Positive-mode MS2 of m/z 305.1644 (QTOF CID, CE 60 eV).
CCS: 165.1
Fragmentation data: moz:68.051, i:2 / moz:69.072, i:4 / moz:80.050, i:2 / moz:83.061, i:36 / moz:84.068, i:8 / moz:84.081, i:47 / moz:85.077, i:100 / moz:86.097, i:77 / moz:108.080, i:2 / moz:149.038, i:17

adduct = [M+H]+
neutral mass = 304.1569
precursor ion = C12H25N4O3S+
fragments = 86.097 C5H12N+; 85.077 C4H9N2+; 84.081 C5H10N+; 84.068 C4H8N2+; 83.061 C4H7N2+
diagnostic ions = 84.081 = tetrahydropyridinium (piperidine type)
formula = C12H24N4O3S
rdbe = 3
groups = sulfonamide, urea, piperidine, piperazine
smiles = CCNC(=O)N1CCN(S(=O)(=O)N2CCCCC2)CC1
